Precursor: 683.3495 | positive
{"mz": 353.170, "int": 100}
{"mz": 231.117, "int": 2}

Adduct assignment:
[2M+Na]+
Formula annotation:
C16H22N6O2
Annotate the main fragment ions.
353.170 C16H22N6NaO2+
Groups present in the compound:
amide; pyrrolidine; pyrazole; pyrimidine
Candidate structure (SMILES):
c1nn(CC(=O)N2CCC(c3cc(O)nc(N(C)C)n3)C2)cc1C
Instrument:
Bruker timsTOF Pro 2
CE:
60 eV
CCS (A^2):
253.2
